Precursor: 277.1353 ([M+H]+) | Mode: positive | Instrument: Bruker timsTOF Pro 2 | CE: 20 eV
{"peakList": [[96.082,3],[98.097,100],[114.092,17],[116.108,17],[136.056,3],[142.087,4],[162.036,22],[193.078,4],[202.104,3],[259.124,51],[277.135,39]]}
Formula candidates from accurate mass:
C17H21ClO (-0.3 ppm), C16H21O2P (+0.4 ppm), C15H17FN2O2 (+2.2 ppm), C9H19F3N2O4 (-6.0 ppm), C10H20N4O3S (+8.7 ppm); 19 CHNOPSFCl formulas within 10 ppm
Give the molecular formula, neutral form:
C15H17FN2O2
Molecular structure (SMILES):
CN(C(=O)c1cc2c(F)cccc2[nH]1)C1CCCC1O
Name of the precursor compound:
4-fluoro-N-[(1R,2R)-2-hydroxycyclopentyl]-N-methyl-1H-indole-2-carboxamide
